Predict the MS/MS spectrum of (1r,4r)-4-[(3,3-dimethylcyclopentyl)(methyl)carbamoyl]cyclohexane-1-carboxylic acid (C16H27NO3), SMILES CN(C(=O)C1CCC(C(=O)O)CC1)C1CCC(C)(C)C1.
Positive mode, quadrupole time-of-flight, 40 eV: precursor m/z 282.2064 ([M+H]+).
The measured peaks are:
186.113	100	C9H16NO3+
81.070	76	C6H9+
168.102	50	C9H14NO2+
109.065	46	C7H9O+
137.060	44	C8H9O2+
140.107	30	C8H14NO+
79.055	23	C6H7+
150.092	20	C9H12NO+
83.086	18	C6H11+
97.102	10	C7H13+
122.097	10	C8H12N+
91.054	7	C7H7+
